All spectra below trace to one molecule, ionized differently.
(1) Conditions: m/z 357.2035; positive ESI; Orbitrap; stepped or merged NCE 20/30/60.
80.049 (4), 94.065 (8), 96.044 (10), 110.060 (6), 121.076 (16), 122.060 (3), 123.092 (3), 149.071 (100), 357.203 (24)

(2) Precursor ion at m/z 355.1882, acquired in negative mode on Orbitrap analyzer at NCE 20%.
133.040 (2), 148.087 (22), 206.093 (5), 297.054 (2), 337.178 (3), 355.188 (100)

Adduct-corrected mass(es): 356.1962 from 357.2035 as [M+H]+, 356.1955 from 355.1882 as [M-H]-.
Question: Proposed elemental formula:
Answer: C18H24N6O2
Question: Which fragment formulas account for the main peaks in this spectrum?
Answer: from the [M+H]+ precursor, 149.071 C8H9N2O+; 121.076 C7H9N2+; 110.060 C6H8NO+; 96.044 C5H6NO+; 80.049 C5H6N+
Question: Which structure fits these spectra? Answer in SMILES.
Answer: CN(C)c1ncccc1C(=O)NCC1CCC(c2nc(C3CC3)n[nH]2)O1
